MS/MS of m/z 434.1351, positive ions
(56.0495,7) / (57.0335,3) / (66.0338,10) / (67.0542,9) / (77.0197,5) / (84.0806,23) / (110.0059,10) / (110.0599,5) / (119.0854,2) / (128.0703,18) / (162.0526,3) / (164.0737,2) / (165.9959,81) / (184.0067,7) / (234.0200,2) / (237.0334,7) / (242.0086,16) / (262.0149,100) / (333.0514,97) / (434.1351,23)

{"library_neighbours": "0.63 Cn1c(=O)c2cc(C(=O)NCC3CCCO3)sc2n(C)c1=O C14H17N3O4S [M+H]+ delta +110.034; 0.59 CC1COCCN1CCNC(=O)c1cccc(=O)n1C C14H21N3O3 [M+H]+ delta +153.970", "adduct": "[M+H]+", "formula": "C18H22F3N3O4S", "precursor_ion": "C18H23F3N3O4S+", "fragments": "333.0514 C13H12F3N2O3S+, 262.0149 C10H7F3NO2S+, 128.0703 C6H10NO2+, 110.0599 C6H8NO+, 84.0806 C5H10N+, 67.0542 C5H7+, 66.0338 C4H4N+, 56.0495 C3H6N+", "rdbe": "8", "smiles": "CCn1c(=O)c2c(C)c(C(=O)N3CCC(O)CC3)sc2n(CCC(F)(F)F)c1=O", "instrument": "Orbitrap ID-X, MSn scans merged into one pseudo-MS2", "collision_energy": "merged NCE 20/30/40/60"}
